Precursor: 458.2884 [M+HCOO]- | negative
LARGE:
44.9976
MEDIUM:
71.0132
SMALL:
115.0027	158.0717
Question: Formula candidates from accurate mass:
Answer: C22H35N7O (-0.3 ppm), C22H43N3S2 (+0.9 ppm), C27H37F2N (+1.9 ppm), C19H36FN7O2 (-3.0 ppm); 14 CHNOPSFCl formulas within 5 ppm
Question: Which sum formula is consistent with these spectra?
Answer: C22H35N7O
Question: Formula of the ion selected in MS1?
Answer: C23H36N7O3-
Question: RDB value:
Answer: 9
Question: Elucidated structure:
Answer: CCCNc1cc(N2CCC(CCC(=O)NCc3c(C)nn(C)c3C)CC2)ncn1
Question: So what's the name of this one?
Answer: 3-{1-[6-(propylamino)pyrimidin-4-yl]piperidin-4-yl}-N-[(1,3,5-trimethyl-1H-pyrazol-4-yl)methyl]propanamide
Question: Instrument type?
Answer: Orbitrap ID-X
Question: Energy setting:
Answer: NCE 60%
